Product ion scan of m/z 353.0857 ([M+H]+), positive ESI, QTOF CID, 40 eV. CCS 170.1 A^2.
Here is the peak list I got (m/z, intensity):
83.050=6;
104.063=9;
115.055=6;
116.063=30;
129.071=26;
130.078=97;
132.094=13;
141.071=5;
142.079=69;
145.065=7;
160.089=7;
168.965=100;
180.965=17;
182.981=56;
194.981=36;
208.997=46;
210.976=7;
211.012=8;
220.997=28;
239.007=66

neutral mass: 352.0786
precursor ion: C16H22BrN2O2+
fragments: 239.007 C11H12BrO+, 182.981 C8H8Br+, 168.965 C7H6Br+, 142.079 C11H10+, 130.078 C10H10+
formula: C16H21BrN2O2
rdbe: 7
groups: amide, primary amine, benzene ring, pyrrolidine, aryl bromide
smiles: NC1CCN(C(=O)C2(c3cccc(Br)c3)CCOCC2)C1
